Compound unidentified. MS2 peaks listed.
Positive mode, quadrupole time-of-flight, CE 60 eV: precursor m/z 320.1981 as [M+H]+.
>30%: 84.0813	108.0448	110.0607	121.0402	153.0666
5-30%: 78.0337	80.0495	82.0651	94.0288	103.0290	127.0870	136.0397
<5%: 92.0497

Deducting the [M+H]+ adduct from the precursor gives 320.1981 - 1.0073 = 319.1908 Da.
Candidate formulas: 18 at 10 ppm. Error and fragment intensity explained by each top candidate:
C10H25N9OS +1.7 ppm, 74%
C17H25N3O3 +3.9 ppm, 100%
C11H26N7O2P +7.1 ppm, 74%
Formula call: C17H25N3O3 | +3.9 ppm | RDBE 7
Peak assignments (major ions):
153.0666 C7H9N2O2+, loss of C10H17NO
121.0402 C6H5N2O+, loss of C11H21NO2
110.0607 C6H8NO+, loss of C11H18N2O2
108.0448 C6H6NO+, loss of C11H20N2O2
94.0288 C5H4NO+, loss of C12H22N2O2
84.0813 C5H10N+, loss of C12H16N2O3; tetrahydropyridinium (piperidine type)
78.0337 C5H4N+, loss of C12H22N2O3
Assigned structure c1cc(C(=O)NC2CCN(C(=O)CC(C)C)CC2)n(C)c(=O)c1; molecular formula C17H25N3O3.
